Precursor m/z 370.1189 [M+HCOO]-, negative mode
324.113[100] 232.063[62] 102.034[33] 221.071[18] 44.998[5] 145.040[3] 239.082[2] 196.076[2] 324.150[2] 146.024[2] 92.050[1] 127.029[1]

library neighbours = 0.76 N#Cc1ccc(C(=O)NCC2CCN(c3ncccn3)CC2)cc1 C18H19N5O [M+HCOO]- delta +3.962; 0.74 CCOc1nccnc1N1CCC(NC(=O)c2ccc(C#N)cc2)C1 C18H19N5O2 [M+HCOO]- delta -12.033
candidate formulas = C12H21ClFN3O4 (+0.7 ppm), C21H15N3O (-2.5 ppm), C8H19F4N5O2S (+3.5 ppm); 22 CHNOPSFCl formulas within 5 ppm
formula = C21H15N3O
fragments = 324.113 C21H14N3O-; 232.063 C15H8N2O-; 102.034 C7H4N-
name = 2-[(4-cyanobenzylidene)amino]-N-phenylbenzamide
smiles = N#Cc1ccc(C=Nc2ccccc2C(=O)Nc2ccccc2)cc1
instrument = Orbitrap ID-X
collision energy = merged NCE 15/20/60
